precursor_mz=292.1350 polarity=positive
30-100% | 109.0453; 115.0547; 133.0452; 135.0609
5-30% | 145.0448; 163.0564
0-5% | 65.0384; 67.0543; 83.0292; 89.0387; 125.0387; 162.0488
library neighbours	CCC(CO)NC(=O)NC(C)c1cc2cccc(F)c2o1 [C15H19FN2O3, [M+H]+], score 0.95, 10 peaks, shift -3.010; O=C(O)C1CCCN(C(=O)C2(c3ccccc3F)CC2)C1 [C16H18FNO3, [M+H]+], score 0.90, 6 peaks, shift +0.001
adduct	[M+H]+
formula	C16H18FNO3
fragments	133.0452 C9H6F+; 115.0547 C9H7+; 109.0453 C7H6F+
smiles	CC(NC(=O)C1CC(C)(O)C1)c1cc2cc(F)ccc2o1
instrument	Bruker timsTOF Pro 2
collision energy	60 eV
ccs	173.1
